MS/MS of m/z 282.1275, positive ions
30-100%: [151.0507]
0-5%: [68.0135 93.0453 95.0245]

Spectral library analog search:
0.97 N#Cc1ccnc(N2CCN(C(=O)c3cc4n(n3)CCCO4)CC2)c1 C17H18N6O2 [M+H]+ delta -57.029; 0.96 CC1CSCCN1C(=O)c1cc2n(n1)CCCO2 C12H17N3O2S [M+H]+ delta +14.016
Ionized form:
[M+H]+
Formulas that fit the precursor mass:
C13H19N3O2S (+1.5 ppm), C10H20FN3O3S (-2.6 ppm), C12H21ClFNO3 (+2.9 ppm), C8H14F3N7O (-3.4 ppm), C11H24NO3PS (-4.4 ppm); 20 CHNOPSFCl formulas within 10 ppm
Which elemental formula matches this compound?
C13H19N3O2S
Determine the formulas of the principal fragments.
151.0507 C7H7N2O2+
Translate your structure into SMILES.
CC1CN(C(=O)c2cc3n(n2)CCCO3)CC(C)S1
Instrument:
Bruker timsTOF Pro 2
Collision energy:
40 eV
Collision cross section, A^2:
162.2
